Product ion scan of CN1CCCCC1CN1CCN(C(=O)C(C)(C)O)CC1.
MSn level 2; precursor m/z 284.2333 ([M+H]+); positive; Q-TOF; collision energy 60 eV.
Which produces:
112.113 (999), 70.066 (229), 84.081 (190), 81.070 (60), 98.098 (54), 79.055 (52), 82.065 (50), 110.098 (41), 68.050 (30), 97.088 (26)
